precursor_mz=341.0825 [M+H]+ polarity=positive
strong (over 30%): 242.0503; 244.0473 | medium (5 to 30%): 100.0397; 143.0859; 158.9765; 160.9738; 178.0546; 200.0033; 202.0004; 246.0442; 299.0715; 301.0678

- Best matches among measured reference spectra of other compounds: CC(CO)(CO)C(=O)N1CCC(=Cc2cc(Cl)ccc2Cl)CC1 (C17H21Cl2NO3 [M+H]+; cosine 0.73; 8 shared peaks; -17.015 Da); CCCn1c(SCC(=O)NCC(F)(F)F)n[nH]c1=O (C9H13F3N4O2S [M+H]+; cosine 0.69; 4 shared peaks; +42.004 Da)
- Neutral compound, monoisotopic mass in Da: 340.0745
- Formula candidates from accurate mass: C16H18Cl2N2O2 (+2.0 ppm), C12H11ClF2N8 (-3.2 ppm), C19H16O4S (-5.0 ppm), C8H12F3N8O2P (-6.1 ppm), C10H18ClF4N2O2P (+6.4 ppm); 116 CHNOPSFCl formulas within 10 ppm
- What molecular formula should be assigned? C16H18Cl2N2O2
- SMILES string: CC(=O)NCC(=O)N1CCC(=Cc2cc(Cl)ccc2Cl)CC1
- Molecule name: N-(2-{4-[(2,5-dichlorophenyl)methylidene]piperidin-1-yl}-2-oxoethyl)acetamide
- MS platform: Bruker timsTOF Pro 2
- Energy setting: stepped 20/40/60 eV
- Collision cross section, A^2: 183.0
